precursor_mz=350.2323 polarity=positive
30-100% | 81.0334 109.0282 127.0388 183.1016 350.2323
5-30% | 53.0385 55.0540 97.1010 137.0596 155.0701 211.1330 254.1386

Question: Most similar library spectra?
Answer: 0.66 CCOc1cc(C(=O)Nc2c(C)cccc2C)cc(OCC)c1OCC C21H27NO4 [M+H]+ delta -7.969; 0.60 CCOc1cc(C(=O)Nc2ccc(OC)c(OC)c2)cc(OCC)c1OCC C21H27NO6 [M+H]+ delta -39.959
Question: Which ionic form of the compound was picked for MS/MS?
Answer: [M+H]+
Question: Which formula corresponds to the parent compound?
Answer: C20H31NO4
Question: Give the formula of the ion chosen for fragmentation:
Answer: C20H32NO4+
Question: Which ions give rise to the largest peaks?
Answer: 254.1386 C13H20NO4+; 211.1330 C12H19O3+; 183.1016 C10H15O3+; 97.1010 C7H13+; 81.0334 C5H5O+; 55.0540 C4H7+; 53.0385 C4H5+
Question: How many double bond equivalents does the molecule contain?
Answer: 6
Question: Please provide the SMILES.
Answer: CCOc1cc(C(=O)NC2CCCCC2C)cc(OCC)c1OCC
Question: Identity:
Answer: 3,4,5-triethoxy-N-(2-methylcyclohexyl)benzamide
Question: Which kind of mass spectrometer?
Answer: Orbitrap ID-X, MSn scans merged into one pseudo-MS2
Question: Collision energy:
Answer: merged NCE 20/30/40/45/60
